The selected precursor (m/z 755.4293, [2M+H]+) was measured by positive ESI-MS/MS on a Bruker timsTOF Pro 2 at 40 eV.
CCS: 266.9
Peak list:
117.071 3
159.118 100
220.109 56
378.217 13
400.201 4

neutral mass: 377.2103
formula: C23H27N3O2
fragments: 378.217 C23H28N3O2+; 220.109 C11H14N3O2+; 159.118 C12H15+
smiles: CC1(C)CCc2ccccc2C1NC(=O)c1cccc(C(=O)N2CCCC2)n1
